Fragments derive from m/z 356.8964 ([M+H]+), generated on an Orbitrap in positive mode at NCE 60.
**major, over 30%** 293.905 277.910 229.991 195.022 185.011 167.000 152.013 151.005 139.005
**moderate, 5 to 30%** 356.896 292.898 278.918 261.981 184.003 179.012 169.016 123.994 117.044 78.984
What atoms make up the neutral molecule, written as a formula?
C8H6ClIN2O2S
SMILES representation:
CS(=O)(=O)c1nc2cc(I)c(Cl)cc2[nH]1
